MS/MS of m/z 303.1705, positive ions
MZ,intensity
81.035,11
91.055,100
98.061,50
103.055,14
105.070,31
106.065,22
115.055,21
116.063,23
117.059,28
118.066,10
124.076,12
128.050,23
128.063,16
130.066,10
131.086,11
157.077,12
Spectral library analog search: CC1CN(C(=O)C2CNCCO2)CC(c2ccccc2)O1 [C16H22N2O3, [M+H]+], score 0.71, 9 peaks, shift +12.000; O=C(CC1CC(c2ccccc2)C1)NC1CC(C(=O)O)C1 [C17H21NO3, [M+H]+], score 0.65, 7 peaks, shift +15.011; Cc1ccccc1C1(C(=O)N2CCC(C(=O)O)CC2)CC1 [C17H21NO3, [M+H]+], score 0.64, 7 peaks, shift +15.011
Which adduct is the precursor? [M+H]+
Neutral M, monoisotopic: 302.1630
Proposed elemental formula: C17H22N2O3
Identify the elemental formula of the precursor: C17H23N2O3+
Major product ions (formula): 117.059 C8H7N+; 98.061 C5H8NO+; 91.055 C7H7+
Give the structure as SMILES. c1cccc(C2C(=O)NCCN2C(=O)C2CC(OCC)C2)c1
Which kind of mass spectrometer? Bruker timsTOF Pro 2
Which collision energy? 60 eV
CCS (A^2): 174.1
